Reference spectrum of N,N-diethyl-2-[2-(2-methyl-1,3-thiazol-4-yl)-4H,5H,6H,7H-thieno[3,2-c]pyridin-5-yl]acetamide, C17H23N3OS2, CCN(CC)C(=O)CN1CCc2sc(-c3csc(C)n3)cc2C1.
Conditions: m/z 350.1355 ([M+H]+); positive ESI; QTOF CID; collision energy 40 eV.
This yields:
• [249.0522,100]
• [222.0411,15]
• [220.0255,25]
• [208.0256,36]
• [187.0456,8]
• [143.1187,55]
• [86.0975,82]
• [72.0818,6]
Collision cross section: 191.3
